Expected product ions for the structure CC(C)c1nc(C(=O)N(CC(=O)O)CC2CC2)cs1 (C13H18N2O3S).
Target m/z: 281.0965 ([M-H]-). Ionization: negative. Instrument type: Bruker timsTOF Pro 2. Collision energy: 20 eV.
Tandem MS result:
30-100%	168.049,237.107,281.097
5-30%	180.086,182.053,194.052,203.119,263.086
0-5%	126.037,209.110
Ion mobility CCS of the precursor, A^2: 173.8
